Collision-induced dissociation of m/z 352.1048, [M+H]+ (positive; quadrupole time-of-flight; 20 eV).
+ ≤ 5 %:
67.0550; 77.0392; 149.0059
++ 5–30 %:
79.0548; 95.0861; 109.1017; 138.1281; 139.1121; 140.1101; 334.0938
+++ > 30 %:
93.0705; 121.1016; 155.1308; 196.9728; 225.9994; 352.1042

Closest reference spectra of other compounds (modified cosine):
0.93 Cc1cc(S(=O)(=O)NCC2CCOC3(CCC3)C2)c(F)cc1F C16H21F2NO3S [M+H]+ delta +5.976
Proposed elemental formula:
C17H21NO3S2
What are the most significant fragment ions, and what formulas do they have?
225.9994 C9H8NO2S2+; 196.9728 C8H5O2S2+; 155.1308 C9H17NO+
Which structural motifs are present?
sulfonamide, benzene ring, thiophene
Compound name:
N-({5-oxaspiro[3.5]nonan-8-yl}methyl)-1-benzothiophene-3-sulfonamide
Enter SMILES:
O=S(=O)(NCC1CCOC2(CCC2)C1)c1csc2ccccc12
